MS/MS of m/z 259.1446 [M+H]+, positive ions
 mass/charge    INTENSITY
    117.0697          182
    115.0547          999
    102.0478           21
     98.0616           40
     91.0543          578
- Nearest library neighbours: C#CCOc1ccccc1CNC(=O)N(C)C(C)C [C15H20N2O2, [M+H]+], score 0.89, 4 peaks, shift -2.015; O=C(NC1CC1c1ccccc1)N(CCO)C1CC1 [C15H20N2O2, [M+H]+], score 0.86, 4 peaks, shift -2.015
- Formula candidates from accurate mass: C15H18N2O2 (+1.9 ppm), C13H23O3P (-4.5 ppm), C8H15FN8O (+7.9 ppm); 13 CHNOPSFCl formulas within 10 ppm
- Assigned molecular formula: C15H18N2O2
- Which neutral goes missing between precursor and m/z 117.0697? C6H10N2O2
- Which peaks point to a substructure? 91.0543 = benzyl/tropylium
- 2D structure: c1ccc(C=CCNC(=O)C2CC(=O)N(C)C2)cc1
- Which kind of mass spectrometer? Bruker timsTOF Pro 2
- CE: 60 eV
- CCS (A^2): 162.7
